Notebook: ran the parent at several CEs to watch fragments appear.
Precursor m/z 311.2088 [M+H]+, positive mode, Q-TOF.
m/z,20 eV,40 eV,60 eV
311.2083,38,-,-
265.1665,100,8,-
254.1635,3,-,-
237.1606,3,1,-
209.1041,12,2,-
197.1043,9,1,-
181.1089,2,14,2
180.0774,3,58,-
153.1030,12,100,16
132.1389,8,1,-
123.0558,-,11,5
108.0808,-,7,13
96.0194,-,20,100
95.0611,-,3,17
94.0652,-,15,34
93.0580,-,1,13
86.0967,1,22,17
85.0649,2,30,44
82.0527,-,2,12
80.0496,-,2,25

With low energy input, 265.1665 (C13H21N4O2+) is the prominent product ion; with high energy input, 96.0194 (C3H2N3O+) is.
Q: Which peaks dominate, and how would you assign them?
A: 265.1665 C13H21N4O2+, 209.1041 C9H13N4O2+, 181.1089 C8H13N4O+, 180.0774 C8H10N3O2+, 123.0558 C6H7N2O+, 108.0808 C7H10N+, 96.0194 C3H2N3O+, 94.0652 C6H8N+
Q: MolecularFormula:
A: C15H26N4O3
Q: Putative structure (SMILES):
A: CCOCC(NC(=O)c1cn(C2CCOCC2)nn1)C(C)C
